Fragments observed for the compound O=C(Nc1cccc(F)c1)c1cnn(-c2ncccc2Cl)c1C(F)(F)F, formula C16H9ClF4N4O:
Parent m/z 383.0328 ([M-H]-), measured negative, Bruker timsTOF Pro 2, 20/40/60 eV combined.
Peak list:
# +++ (>30%)
210.029, 271.984
# ++ (5-30%)
91.030, 110.041, 127.007, 140.025, 170.016, 205.993, 236.007, 238.024, 246.005, 383.034
# + (<5%)
190.023, 208.013, 221.030, 225.998, 347.057
CCS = 181.5
